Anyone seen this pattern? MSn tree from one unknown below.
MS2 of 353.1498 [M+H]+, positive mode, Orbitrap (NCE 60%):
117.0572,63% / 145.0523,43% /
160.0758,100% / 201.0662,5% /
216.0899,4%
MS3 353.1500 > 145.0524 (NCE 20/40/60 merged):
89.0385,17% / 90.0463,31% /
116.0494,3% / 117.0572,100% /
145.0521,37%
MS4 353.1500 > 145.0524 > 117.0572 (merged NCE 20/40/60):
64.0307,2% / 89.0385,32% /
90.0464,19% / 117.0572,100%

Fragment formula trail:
C20H21N2O4+ -(C11H14NO3)-> C9H7NO+ -(CO)-> C8H7N+
What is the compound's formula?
C20H20N2O4
Candidate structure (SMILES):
COc1ccc2c(ccn2CC(=O)NC(Cc2ccccc2)C(=O)O)c1
